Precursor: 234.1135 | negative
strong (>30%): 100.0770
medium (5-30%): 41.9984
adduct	[M-H]-
candidate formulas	C13H17NO3 (-0.3 ppm), C6H17N7OS (-3.2 ppm), C8H18ClN5O (+3.4 ppm); 5 CHNOPSFCl formulas within 5 ppm
formula	C13H17NO3
fragments	100.0770 C5H10NO-; 41.9984 CNO-
diagnostic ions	41.9984 = cyanate
smiles	CC(C)(C)C(=O)NCc1ccc(C(=O)O)cc1
name	4-[(2,2-DIMETHYLPROPANAMIDO)METHYL]BENZOIC ACID
instrument	Orbitrap ID-X
collision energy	NCE 60
